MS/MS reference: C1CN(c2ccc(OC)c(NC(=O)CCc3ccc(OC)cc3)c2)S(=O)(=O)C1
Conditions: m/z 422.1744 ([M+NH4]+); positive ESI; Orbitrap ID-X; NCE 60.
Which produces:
91.0540[3] [C7H7+],105.0698[3] [C8H9+],121.0647[100] [C8H9O+]
135.0802[2] [C9H11O+],136.0630[8] [C7H8N2O+],146.0838[3] [C9H10N2+]
151.0865[13] [C8H11N2O+],177.1023[8] [C10H13N2O+],228.0564[20]
243.0797[29] [C10H15N2O3S+]
